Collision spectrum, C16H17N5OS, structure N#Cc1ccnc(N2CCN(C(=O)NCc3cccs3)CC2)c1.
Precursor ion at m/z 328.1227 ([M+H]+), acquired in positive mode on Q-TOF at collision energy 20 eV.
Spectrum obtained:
244.119(3) (C12H14N5O+),215.093(24) (C11H11N4O+),189.114(55) (C10H13N4+),146.072(9) (C8H8N3+),97.011(100) (C5H5S+)
